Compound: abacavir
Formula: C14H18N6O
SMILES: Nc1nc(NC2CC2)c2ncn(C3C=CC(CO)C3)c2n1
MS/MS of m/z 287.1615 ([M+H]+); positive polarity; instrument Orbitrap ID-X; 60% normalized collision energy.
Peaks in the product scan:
58.0650 | 30.9
67.0541 | 11.8
77.0384 | 6.0
79.0540 | 86.7
95.0490 | 16.6
105.0446 | 4.3
107.0350 | 3.1
109.0508 | 22.8
122.0713 | 4.3
134.0461 | 42.1
136.0619 | 3.7
137.0456 | 3.3
147.0666 | 6.3
149.0822 | 14.1
150.0649 | 100.0
151.0728 | 3.4
163.0728 | 6.0
164.0932 | 10.9
174.0777 | 60.6
191.1042 | 91.3
